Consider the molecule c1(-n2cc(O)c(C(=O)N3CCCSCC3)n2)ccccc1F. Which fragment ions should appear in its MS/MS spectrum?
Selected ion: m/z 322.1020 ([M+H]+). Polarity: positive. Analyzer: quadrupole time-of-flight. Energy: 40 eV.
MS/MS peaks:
118.069:18[C5H12NS+] 122.040:13 205.041:100[C10H6FN2O2+]
Collision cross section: 171.4
